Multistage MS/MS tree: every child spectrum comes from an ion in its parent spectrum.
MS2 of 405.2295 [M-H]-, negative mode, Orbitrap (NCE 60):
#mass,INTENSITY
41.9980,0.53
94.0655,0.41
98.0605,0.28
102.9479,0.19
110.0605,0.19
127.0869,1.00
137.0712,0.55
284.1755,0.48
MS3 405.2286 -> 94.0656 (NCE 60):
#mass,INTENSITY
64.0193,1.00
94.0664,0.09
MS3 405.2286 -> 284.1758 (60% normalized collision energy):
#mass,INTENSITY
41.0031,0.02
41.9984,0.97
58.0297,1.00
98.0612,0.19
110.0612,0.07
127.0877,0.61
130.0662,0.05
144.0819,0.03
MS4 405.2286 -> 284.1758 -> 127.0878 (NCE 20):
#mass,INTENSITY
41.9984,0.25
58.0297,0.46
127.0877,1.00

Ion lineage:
C24H29N4O2- -(C18H21N3O2)-> C6H8N-
C24H29N4O2- -(C7H7NO)-> C17H22N3O- -(C11H11N)-> C6H11N2O-
Q: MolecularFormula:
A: C24H30N4O2
Q: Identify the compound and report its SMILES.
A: Cc1ccc2[nH]cc(CCNC(=O)C3CCCN(C(=O)c4[nH]c(C)cc4C)C3)c2c1
Q: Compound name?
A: 1-(3,5-DIMETHYL-1H-PYRROLE-2-CARBONYL)-N-[2-(5-METHYL-1H-INDOL-3-YL)ETHYL]PIPERIDINE-3-CARBOXAMIDE
